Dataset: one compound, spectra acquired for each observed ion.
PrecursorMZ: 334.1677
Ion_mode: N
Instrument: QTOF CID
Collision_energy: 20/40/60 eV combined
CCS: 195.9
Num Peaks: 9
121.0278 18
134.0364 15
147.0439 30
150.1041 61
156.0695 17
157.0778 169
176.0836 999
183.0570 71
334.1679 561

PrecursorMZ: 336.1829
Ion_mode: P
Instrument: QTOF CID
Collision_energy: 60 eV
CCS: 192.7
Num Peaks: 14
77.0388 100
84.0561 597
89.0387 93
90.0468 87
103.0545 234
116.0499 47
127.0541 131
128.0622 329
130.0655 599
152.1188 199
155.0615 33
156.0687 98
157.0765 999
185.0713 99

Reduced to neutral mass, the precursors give 335.1750 from 334.1677 as [M-H]-, 335.1756 from 336.1829 as [M+H]+.
FORMULA: C19H21N5O
FRAGMENTS: from the [M-H]- precursor, 183.0570 C11H7N2O-, 176.0836 C9H10N3O-, 157.0778 C10H9N2-, 150.1041 C8H12N3-, 147.0439 C7H5N3O-
SMILES: O=C(Cc1ccc(-n2cccn2)cc1)Nc1cc(C2CCCC2)[nH]n1
NAME: N-(5-cyclopentyl-1H-pyrazol-3-yl)-2-[4-(1H-pyrazol-1-yl)phenyl]acetamide
